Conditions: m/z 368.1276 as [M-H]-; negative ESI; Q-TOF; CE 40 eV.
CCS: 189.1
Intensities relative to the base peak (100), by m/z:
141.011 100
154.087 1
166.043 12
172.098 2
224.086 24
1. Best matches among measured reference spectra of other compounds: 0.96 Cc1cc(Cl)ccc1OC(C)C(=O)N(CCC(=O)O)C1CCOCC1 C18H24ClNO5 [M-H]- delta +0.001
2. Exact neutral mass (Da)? 369.1343
3. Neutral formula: C18H24ClNO5
4. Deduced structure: Cc1cc(OC(C)C(=O)N(CCC(=O)O)C2CCOCC2)ccc1Cl
5. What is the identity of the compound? 3-[2-(4-chloro-3-methylphenoxy)-N-(oxan-4-yl)propanamido]propanoic acid
